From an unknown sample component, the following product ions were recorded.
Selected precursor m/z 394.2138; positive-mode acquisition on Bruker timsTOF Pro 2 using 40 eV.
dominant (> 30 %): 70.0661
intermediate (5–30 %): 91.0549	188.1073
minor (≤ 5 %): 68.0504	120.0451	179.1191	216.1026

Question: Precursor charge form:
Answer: [M+H]+
Question: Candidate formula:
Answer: C23H27N3O3
Question: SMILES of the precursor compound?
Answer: CC(C)NC(=O)c1ccc(NC(=O)C2CCCN2C(=O)Cc2ccccc2)cc1
Question: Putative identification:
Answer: 1-(2-phenylacetyl)-N-{4-[(propan-2-yl)carbamoyl]phenyl}pyrrolidine-2-carboxamide
